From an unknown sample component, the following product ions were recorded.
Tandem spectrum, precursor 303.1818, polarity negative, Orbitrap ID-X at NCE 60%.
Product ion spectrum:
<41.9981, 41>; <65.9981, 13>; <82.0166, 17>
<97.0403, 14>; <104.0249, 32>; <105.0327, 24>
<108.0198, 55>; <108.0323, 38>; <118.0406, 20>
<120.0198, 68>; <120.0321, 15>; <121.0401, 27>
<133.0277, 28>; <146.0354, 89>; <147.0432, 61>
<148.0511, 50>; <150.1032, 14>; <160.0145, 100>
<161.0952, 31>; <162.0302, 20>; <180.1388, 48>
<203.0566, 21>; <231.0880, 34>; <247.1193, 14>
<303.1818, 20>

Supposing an [M-H]- ion, M works out to 303.1818 + 1.0073 = 304.1891 Da.
With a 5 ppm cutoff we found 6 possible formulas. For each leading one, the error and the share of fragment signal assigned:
C11H24F4N4O +1.5 ppm, 10%
C9H21FN10O +2.3 ppm, 49%
C16H24N4O2 -2.8 ppm, 100%
The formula C16H24N4O2 best accounts for the observed fragments, at -2.8 ppm and RDBE 7.
Candidate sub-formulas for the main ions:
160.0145 C7H2N3O2-, loss of C9H21N
148.0511 C7H6N3O-, loss of C9H17NO
147.0432 C7H5N3O-, loss of C9H18NO
146.0354 C7H4N3O-, loss of C9H19NO
41.9981 CNO-, loss of C15H23N3O; cyanate
Interpreted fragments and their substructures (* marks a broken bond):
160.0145 *C(=O)c1c(*)nn2cc[nH]c(=O)c12
148.0511 *c1c(C)nn2cc[nH]c(=O)c12
147.0432 *c1c(C)nn2cc[nH]c(=O)c12
146.0354 *c1c(C)nn2cc[nH]c(=O)c12
All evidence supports C16H24N4O2 with the connectivity Cc1nn2cc[nH]c(=O)c2c1C(=O)N(CC(C)C)CC(C)C.
